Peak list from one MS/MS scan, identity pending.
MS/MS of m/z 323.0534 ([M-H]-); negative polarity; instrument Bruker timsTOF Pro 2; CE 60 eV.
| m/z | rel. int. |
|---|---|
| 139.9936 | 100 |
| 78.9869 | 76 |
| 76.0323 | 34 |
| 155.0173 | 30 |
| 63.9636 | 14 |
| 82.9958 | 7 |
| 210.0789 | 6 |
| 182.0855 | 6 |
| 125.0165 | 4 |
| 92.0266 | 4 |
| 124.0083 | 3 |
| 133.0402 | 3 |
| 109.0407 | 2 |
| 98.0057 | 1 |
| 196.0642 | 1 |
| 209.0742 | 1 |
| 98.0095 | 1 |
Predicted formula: C14H16N2O3S2. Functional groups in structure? amide; benzene ring; thiazole. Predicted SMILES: Cc1nc(C(C)NC(=O)c2ccc(S(C)(=O)=O)cc2)cs1.
